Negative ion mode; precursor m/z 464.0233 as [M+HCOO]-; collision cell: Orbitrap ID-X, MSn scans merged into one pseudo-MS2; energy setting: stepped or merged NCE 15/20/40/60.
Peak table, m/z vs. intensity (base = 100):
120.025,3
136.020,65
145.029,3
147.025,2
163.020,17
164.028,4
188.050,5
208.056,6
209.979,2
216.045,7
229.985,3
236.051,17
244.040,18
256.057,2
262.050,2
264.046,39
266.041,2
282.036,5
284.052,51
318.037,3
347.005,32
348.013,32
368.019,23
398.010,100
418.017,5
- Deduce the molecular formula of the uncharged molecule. C17H10F5NO4S
- Likely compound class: Organic oxygen compounds > Organooxygen compounds > Ethers
- Common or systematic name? (Rac)-PT2399
- Canonical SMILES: N#Cc1cc(F)cc(Oc2ccc(S(=O)(=O)C(F)F)c3c2CC(F)(F)C3O)c1
